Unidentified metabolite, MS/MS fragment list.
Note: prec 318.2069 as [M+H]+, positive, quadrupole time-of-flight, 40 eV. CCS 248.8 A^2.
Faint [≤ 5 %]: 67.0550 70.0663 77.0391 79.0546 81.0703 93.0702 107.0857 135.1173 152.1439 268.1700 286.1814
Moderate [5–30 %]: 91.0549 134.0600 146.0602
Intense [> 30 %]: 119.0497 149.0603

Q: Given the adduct [M+H]+, what is the neutral mass? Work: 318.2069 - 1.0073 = 317.1996 Da.
Candidate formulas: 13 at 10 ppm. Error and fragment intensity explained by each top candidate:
C12H27N7OS -0.5 ppm, 73%
C19H27NO3 +1.7 ppm, 98%
C14H28ClN5O +4.4 ppm, 61%
C13H28N5O2P +4.9 ppm, 28%
Chosen: C19H27NO3. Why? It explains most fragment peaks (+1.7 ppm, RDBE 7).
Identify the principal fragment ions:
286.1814 C18H24NO2+, loss of methanol (CH4O)
152.1439 C10H18N+, loss of C9H10O3
149.0603 C9H9O2+, loss of C10H19NO
146.0602 C9H8NO+, loss of C10H20O2
134.0600 C8H8NO+, loss of C11H20O2
119.0497 C8H7O+, loss of C11H21NO2
107.0857 C8H11+, loss of C11H17NO3
93.0702 C7H9+, loss of C12H19NO3
91.0549 C7H7+, loss of C12H21NO3; benzyl/tropylium
Pieces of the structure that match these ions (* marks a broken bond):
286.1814 *Cc1ccccc1C(=O)N1CCCC1C1CCCCC1O
152.1439 *C1CCCCC1C1CCCN1*
149.0603 *C(=O)c1ccccc1COC
119.0497 *c1ccccc1COC
The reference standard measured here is 2-{1-[2-(methoxymethyl)benzoyl]pyrrolidin-2-yl}cyclohexan-1-ol, C19H27NO3, COCc1ccccc1C(=O)N1CCCC1C1CCCCC1O.
